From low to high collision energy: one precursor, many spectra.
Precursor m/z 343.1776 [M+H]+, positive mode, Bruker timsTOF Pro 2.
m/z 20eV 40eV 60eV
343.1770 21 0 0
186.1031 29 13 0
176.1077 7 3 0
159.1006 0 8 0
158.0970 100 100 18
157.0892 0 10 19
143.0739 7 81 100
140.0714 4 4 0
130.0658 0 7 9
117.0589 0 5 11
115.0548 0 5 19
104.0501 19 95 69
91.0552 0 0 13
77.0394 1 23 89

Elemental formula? C18H22N4O3
Write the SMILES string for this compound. c1cccc(-n2cc(C(C)(C)NC(=O)C3CCC(C(=O)O)C3)nn2)c1
